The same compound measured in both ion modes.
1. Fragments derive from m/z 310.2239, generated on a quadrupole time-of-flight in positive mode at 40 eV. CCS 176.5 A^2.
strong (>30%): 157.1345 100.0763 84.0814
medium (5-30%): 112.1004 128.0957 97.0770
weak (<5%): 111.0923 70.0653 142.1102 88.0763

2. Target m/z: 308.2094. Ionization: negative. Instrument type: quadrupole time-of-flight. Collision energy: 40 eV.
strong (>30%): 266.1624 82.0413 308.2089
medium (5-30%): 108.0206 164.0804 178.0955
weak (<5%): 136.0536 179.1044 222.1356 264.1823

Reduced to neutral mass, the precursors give 309.2166 from 310.2239 as [M+H]+; 309.2167 from 308.2094 as [M-H]-.
{"formula": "C15H27N5O2", "fragments": "from the [M-H]- precursor, 266.1624 C12H20N5O2-; 108.0206 C4H2N3O-; 82.0413 C3H4N3-", "smiles": "C(CO)N1CCN(C(C)C(=O)Nc2ccnn2C(C)C)CC1"}
